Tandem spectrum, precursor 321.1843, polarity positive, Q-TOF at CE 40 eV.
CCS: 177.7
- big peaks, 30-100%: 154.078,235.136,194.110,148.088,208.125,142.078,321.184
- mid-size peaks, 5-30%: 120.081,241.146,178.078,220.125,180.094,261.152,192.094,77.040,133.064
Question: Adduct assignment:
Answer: [M+H]+
Question: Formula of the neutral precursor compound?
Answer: C15H21FN6O
Question: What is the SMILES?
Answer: CCc1ncnc(N2CCCCC2c2nc(COC)n[nH]2)c1F
